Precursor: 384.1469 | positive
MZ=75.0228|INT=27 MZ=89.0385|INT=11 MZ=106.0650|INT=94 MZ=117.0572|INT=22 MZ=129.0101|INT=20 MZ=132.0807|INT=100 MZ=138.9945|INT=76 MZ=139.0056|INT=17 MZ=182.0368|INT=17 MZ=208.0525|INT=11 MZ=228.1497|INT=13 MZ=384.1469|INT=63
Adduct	[M+H]+
Formula	C21H22ClN3O2
Fragments	138.9945 C7H4ClO+; 132.0807 C9H10N+; 106.0650 C7H8N+
Groups	amide, lactam, tertiary amine, benzene ring, piperazine, aryl chloride
Smiles	N1C(=O)C(N2CCN(C(=O)c3cccc(Cl)c3)CC2)CCc2ccccc21
Name	3-[4-(3-chlorobenzoyl)piperazin-1-yl]-2,3,4,5-tetrahydro-1H-1-benzazepin-2-one
Instrument	Orbitrap ID-X, MSn scans merged into one pseudo-MS2
Collision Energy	stepped or merged NCE 20/30/40/45/60
